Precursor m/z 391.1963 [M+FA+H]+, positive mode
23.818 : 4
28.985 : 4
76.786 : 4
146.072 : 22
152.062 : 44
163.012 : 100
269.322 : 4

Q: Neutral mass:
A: 344.1824
Q: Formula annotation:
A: C16H23F3N4O
Q: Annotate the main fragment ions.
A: 163.012 C5H2F3N2O+
Q: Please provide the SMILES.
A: CC(C)n1ncc(C(=O)N2CCCN3CCCC3C2)c1C(F)(F)F
Q: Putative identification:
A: 4-{octahydro-1H-pyrrolo[1,2-a][1,4]diazepine-2-carbonyl}-1-(propan-2-yl)-5-(trifluoromethyl)-1H-pyrazole
Q: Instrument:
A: Bruker timsTOF Pro 2
Q: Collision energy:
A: 60 eV
Q: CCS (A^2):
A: 189.6
